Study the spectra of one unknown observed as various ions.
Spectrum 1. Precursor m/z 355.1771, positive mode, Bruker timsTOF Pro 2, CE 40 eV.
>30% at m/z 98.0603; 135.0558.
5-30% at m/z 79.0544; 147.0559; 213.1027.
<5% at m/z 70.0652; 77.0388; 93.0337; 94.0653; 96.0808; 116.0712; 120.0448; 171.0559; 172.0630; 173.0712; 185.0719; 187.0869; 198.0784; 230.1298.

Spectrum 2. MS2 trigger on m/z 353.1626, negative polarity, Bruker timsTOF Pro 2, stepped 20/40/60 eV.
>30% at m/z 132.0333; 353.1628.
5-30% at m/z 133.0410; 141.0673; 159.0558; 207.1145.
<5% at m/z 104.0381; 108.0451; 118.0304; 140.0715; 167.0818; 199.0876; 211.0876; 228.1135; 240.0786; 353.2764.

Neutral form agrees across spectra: 354.1698 from 355.1771 as [M+H]+; 354.1699 from 353.1626 as [M-H]-.
Best-fit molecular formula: C19H22N4O3
Annotated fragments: from the [M+H]+ precursor, 213.1027 C13H13N2O+, 147.0559 C8H7N2O+, 135.0558 C7H7N2O+, 98.0603 C5H8NO+, 79.0544 C6H7+
Give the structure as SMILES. CN1C(=O)CCC1C(=O)NC1CC2(C1)CC2Nc1nc2ccccc2o1
